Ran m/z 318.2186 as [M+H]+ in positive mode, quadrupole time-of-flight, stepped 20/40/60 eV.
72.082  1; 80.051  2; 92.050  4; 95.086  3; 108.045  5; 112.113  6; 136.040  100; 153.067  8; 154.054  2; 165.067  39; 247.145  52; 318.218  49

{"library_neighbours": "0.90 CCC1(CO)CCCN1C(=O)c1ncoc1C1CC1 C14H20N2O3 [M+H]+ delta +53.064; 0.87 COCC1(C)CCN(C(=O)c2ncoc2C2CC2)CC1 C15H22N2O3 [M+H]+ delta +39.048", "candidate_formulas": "C15H28FN3O3 (-0.5 ppm), C17H32ClNO2 (-2.6 ppm), C18H27N3O2 (+3.1 ppm), C13H25F2N7 (-8.3 ppm); 13 CHNOPSFCl formulas within 10 ppm", "formula": "C18H27N3O2", "precursor_ion": "C18H28N3O2+", "smiles": "CCC1(N2CCCC2)CCN(C(=O)c2cncc(C)c2O)CC1"}
